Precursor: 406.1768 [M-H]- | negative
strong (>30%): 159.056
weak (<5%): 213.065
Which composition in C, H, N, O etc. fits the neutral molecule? C23H25N3O4. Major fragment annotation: 159.056 C9H7N2O-. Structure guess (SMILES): CCOc1cc2c(cc1NC(=O)CCn1cnc3c(C)cccc3c1=O)OC(C)C2. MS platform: Bruker timsTOF Pro 2. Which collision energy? 40 eV. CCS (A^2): 204.3.
